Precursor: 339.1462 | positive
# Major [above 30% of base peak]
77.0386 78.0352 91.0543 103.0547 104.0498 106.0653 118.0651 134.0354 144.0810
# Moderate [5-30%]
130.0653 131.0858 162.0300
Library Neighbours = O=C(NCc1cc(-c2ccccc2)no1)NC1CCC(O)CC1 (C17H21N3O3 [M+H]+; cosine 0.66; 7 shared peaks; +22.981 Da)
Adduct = [M+H]+
Neutral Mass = 338.1379
Formula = C18H18N4O3
Fragments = 106.0653 C7H8N+; 104.0498 C7H6N+; 103.0547 C8H7+; 91.0543 C7H7+; 77.0386 C6H5+
Diagnostic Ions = 77.0386 = phenyl
Rdbe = 12
Groups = ester, aniline nitrogen, benzene ring, pyridine, pyrrolidine
Smiles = O=C(OCC1CCN(c2ccccc2)C1)c1ccc2n[nH]c(=O)n2c1
Name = (1-phenylpyrrolidin-3-yl)methyl 3-oxo-2H,3H-[1,2,4]triazolo[4,3-a]pyridine-6-carboxylate
Instrument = Bruker timsTOF Pro 2
Collision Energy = 60 eV
Ccs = 182.8
